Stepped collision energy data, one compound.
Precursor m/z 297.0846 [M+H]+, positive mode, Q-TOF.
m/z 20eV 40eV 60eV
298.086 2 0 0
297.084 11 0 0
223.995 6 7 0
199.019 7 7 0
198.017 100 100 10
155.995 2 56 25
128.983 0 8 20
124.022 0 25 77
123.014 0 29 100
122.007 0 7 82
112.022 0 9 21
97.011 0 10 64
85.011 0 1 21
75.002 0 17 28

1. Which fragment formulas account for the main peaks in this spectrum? 198.017 C7H8N3S2+; 97.011 C5H5S+; 85.011 C4H5S+
2. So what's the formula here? C12H16N4OS2
3. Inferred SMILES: CCC(C)NC(=O)Nc1nc(-c2sccc2C)ns1
